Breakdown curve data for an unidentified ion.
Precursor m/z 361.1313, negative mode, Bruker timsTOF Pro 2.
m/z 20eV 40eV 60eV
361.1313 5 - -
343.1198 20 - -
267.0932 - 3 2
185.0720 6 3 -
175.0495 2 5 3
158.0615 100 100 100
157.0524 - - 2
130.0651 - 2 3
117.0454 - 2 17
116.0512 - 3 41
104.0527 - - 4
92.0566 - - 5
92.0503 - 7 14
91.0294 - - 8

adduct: [M-H]-
fragments: 343.1198 C20H15N4O2-; 117.0454 C7H5N2-; 116.0512 C8H6N-; 92.0503 C6H6N-
formula: C20H18N4O3
name: 6-methyl-N-[2-(methylcarbamoyl)phenyl]-4-oxo-1-phenyl-1,4-dihydropyridazine-3-carboxamide
smiles: CNC(=O)c1ccccc1NC(=O)c1nn(-c2ccccc2)c(C)cc1=O
